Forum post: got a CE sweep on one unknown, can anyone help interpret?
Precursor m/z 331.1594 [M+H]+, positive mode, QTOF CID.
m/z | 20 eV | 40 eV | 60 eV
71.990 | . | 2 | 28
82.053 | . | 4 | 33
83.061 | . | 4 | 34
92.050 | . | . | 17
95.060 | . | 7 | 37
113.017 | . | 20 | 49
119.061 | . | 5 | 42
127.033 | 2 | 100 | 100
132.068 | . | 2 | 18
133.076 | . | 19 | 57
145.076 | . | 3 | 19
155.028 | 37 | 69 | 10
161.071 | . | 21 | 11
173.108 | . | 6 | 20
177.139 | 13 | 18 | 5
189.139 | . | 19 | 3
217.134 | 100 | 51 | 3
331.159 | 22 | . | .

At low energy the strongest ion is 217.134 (C13H17N2O+), but at high energy 127.033 (C5H7N2S+) outgrows it.
fragments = 217.134 C13H17N2O+; 189.139 C12H17N2+; 177.139 C11H17N2+; 173.108 C11H13N2+; 161.071 C9H9N2O+; 155.028 C6H7N2OS+; 145.076 C9H9N2+; 133.076 C8H9N2+
formula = C17H22N4OS
name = 2-[(1-methyl-1H-imidazol-2-yl)sulfanyl]-N-[2-(piperidin-1-yl)phenyl]acetamide
smiles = Cn1ccnc1SCC(=O)Nc1ccccc1N1CCCCC1
